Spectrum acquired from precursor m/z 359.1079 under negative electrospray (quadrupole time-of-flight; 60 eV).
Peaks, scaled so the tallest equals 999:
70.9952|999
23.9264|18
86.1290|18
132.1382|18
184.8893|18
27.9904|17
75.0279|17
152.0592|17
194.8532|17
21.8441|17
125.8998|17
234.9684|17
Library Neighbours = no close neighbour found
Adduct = [M-H]-
Candidate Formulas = C18H20N2O4S (+2.2 ppm), C9H19F3N8S2 (+7.1 ppm), C9H19F2N6O5P (+8.1 ppm); 106 CHNOPSFCl formulas within 10 ppm
Formula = C18H20N2O4S
Groups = carboxylic acid; amide; benzene ring; morpholine; thiazole
Name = 4-[2-(4-ethylphenyl)-4-methyl-1,3-thiazole-5-carbonyl]morpholine-2-carboxylic acid
Smiles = CCc1ccc(-c2nc(C)c(C(=O)N3CCOC(C(=O)O)C3)s2)cc1
